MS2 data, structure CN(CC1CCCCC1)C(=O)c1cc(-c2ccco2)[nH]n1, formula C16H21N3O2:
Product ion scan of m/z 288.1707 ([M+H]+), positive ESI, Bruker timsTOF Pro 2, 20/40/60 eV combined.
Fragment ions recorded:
+++ (30-100%): 161.0352 [C8H5N2O2+],192.0772 [C9H10N3O2+],288.1712 [C16H22N3O2+]
++ (5-30%): 77.0389,106.0296
+ (0-5%): 78.0349 [C5H4N+],128.1436 [C8H18N+],133.0402 [C7H5N2O+],174.0667 [C9H8N3O+]
Ion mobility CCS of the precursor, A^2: 170.5
